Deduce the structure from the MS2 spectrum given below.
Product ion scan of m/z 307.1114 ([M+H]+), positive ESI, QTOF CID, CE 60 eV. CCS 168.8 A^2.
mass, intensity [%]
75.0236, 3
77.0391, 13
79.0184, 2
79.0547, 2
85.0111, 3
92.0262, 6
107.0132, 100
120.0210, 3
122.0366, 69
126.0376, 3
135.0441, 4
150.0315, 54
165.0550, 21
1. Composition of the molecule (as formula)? C15H18N2O3S
2. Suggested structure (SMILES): COc1cccc(OC)c1C(=O)NC(C)c1csc(C)n1
3. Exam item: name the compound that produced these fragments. 2,6-dimethoxy-N-[1-(2-methyl-1,3-thiazol-4-yl)ethyl]benzamide
